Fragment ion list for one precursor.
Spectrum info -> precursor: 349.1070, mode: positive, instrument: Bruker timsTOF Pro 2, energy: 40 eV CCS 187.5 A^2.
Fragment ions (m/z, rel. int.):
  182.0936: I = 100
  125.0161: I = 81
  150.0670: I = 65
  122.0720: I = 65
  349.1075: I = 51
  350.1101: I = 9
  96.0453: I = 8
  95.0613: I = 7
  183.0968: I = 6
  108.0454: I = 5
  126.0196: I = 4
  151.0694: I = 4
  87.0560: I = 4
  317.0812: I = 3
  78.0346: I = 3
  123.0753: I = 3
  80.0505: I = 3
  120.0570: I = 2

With [M+H]+ as the ion type, we get M = 349.1070 - 1.0073 = 348.0997.
Formula: C16H17ClN4O3, +2.3 ppm, RDBE 10 (one of 107 candidates at 10 ppm).
Peak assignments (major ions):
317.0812 C15H14ClN4O2+, loss of methanol (CH4O)
150.0670 C7H8N3O+, loss of C9H10ClNO2
125.0161 C7H6Cl+, loss of C9H12N4O3; chlorobenzyl
122.0720 C6H8N3+, loss of C10H10ClNO3
Identity: methyl 3-{[(4-chlorophenyl)methyl]carbamoyl}-5H,6H,7H,8H-[1,2,4]triazolo[4,3-a]pyridine-6-carboxylate, C16H17ClN4O3, structure COC(=O)C1CCc2nnc(C(=O)NCc3ccc(Cl)cc3)n2C1.
